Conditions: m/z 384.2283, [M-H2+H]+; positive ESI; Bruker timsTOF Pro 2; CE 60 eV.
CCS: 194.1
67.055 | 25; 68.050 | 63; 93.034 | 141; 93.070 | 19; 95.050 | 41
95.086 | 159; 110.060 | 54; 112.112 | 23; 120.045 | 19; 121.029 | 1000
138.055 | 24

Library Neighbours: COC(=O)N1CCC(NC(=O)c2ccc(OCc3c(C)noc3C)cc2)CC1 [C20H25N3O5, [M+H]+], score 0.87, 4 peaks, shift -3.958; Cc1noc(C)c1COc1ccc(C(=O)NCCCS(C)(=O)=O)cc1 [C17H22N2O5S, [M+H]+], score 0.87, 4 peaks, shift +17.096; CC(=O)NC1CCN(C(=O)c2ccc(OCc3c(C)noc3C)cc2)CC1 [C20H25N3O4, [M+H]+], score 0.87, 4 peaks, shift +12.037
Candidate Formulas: C22H31N3O3 (+0.3 ppm), C15H31N9OS (-1.4 ppm), C19H38ClF2NS (-3.8 ppm), C20H36NO4P (-3.9 ppm), C22H31F4N (-6.7 ppm); 43 CHNOPSFCl formulas within 10 ppm
Formula: C22H31N3O3
Fragments: 121.029 C7H5O2+, 110.060 C6H8NO+, 95.086 C7H11+, 93.034 C6H5O+, 68.050 C4H6N+
Groups: amide, tertiary amine, benzene ring
Smiles: Cc1noc(C)c1COc1ccc(C(=O)NCC2(N(C)C)CCCCC2)cc1
Name: 4-[(3,5-dimethyl-1,2-oxazol-4-yl)methoxy]-N-{[1-(dimethylamino)cyclohexyl]methyl}benzamide
